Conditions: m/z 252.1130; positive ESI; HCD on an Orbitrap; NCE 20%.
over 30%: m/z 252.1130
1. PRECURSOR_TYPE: [M+H]+
2. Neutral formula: C15H13N3O
